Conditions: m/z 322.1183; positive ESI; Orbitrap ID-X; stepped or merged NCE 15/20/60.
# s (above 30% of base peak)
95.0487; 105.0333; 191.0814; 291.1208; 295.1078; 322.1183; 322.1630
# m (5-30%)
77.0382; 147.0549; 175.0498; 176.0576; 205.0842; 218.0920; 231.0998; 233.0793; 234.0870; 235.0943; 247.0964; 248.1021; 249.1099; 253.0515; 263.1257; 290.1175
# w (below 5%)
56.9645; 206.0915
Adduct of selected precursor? [M+H]+. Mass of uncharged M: 321.1113. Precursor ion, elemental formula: C18H16N3O3+. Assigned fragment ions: 295.1078 C17H15N2O3+; 191.0814 C10H11N2O2+; 105.0333 C7H5O+. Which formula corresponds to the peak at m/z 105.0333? C7H5O+. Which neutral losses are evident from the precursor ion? CHN (hydrogen cyanide) to 295.1078. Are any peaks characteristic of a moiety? 105.0333 = benzoyl; 77.0382 = phenyl. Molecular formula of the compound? C18H15N3O3. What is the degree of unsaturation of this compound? 13. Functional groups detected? amide; methoxy; nitrile; benzene ring. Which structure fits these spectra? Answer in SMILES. COc1cc2c(cc1OC)C(C#N)N(C(=O)c1ccccc1)N=C2.
